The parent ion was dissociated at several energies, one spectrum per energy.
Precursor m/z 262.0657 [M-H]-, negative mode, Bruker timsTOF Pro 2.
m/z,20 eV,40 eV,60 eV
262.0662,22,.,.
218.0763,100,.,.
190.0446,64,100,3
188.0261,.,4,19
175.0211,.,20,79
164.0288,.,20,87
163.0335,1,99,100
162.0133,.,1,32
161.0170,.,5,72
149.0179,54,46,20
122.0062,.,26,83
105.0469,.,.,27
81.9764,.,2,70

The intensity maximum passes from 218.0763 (C11H12N3S-) at low energy to 163.0335 (C8H7N2S-) at high energy.
fragments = 218.0763 C11H12N3S-, 190.0446 C9H8N3S-, 164.0288 C7H6N3S-, 163.0335 C8H7N2S-, 162.0133 C7H4N3S-, 161.0170 C8H5N2S-, 149.0179 C7H5N2S-
formula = C12H13N3O2S
smiles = Cc1cc2c(N3CCCC3C(=O)O)ncnc2s1
